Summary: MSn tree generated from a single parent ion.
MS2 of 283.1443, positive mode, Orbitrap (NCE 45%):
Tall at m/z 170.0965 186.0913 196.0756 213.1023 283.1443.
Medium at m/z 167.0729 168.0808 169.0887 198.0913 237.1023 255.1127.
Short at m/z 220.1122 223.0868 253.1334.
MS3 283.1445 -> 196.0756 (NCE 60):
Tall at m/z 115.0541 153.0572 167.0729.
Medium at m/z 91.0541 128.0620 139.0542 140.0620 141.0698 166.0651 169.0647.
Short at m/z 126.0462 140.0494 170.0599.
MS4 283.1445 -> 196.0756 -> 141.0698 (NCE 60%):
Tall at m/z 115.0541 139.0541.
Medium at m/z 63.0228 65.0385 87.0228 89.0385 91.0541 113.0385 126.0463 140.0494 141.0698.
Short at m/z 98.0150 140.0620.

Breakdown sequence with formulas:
C17H19N2O2+ -(C4H9NO)-> C13H10NO+ -(C2HNO)-> C11H9+
{"adduct": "[M+H]+", "formula": "C17H18N2O2", "smiles": "Cc1cccc(-c2cncc(C(=O)NC3CCOC3)c2)c1"}
